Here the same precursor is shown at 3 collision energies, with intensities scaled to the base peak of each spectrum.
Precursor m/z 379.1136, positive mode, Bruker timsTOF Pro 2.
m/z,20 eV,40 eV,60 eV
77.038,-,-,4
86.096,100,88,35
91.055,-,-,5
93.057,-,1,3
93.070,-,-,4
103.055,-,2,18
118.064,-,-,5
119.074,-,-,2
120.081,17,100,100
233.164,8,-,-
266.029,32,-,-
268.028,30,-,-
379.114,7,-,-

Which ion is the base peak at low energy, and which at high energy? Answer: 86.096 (C5H12N+) and 120.081 (C8H10N+), respectively.
Adduct: [M+H]+
Fragments: 266.029 C11H13BrN3+; 120.081 C8H10N+; 103.055 C8H7+; 86.096 C5H12N+
Formula: C17H23BrN4O
Smiles: CC(C)CC(N)C(=O)Nc1ccc(CCn2cc(Br)cn2)cc1
Name: 2-amino-N-{4-[2-(4-bromo-1H-pyrazol-1-yl)ethyl]phenyl}-4-methylpentanamide
